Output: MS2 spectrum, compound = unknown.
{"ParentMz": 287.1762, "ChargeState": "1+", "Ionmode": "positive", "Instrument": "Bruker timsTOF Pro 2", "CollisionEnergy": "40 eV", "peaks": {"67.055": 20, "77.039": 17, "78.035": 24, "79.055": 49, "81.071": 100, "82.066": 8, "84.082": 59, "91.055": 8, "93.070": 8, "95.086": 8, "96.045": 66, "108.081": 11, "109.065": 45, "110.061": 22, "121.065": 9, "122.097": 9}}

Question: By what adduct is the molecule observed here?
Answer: [M+H-H2O]+
Question: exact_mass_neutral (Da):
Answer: 304.1787
Question: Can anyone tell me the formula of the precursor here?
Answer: C17H23N2O2+
Question: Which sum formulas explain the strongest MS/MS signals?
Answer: 110.061 C6H8NO+; 109.065 C7H9O+; 96.045 C5H6NO+; 84.082 C5H10N+; 81.071 C6H9+; 79.055 C6H7+; 78.035 C5H4N+; 67.055 C5H7+
Question: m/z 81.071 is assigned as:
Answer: C6H9+
Question: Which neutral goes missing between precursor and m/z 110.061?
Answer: C11H15NO
Question: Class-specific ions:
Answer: 84.082 = tetrahydropyridinium (piperidine type)
Question: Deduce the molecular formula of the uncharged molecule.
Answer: C17H24N2O3
Question: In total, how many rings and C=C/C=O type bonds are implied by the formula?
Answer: 7
Question: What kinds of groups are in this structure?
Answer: amide, alcohol, pyridine, piperidine
Question: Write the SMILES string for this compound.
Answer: CC(O)(CC(=O)N1CCC(Oc2ccccn2)CC1)C1CC1
